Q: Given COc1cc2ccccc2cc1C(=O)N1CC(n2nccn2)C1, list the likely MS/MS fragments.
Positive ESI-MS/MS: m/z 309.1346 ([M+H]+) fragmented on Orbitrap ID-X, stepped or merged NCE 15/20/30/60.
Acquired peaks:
	127.0540 <22> (C10H7+)
	128.0617 <30> (C10H8+)
	129.0695 <113> (C10H9+)
	142.0411 <64>
	145.0645 <152> (C10H9O+)
	155.0600 <187>
	170.0361 <22>
	185.0596 <1000> (C12H9O2+)
	188.0467 <91>
	240.0663 <22>
	309.1347 <174> (C17H17N4O2+)
